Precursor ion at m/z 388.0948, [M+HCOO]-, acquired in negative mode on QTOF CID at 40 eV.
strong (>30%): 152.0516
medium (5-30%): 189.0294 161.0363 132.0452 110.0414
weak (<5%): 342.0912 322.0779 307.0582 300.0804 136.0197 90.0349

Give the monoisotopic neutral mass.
343.0968
Precursor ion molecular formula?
C18H15FN3O6-
Annotated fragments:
152.0516 C8H7FNO-; 132.0452 C8H6NO-; 110.0414 C6H5FN-
Write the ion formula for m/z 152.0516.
C8H7FNO-
Identify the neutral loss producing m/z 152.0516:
C10H8N2O5
Neutral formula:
C17H14FN3O4
What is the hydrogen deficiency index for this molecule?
12
Functional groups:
amide; benzene ring; aryl fluoride
Write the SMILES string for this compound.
CC(=O)Nc1ccc(F)c(C(=O)Nc2ccc3c(c2)oc(=O)n3C)c1
So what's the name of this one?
5-acetamido-2-fluoro-N-(3-methyl-2-oxo-2,3-dihydro-1,3-benzoxazol-6-yl)benzamide
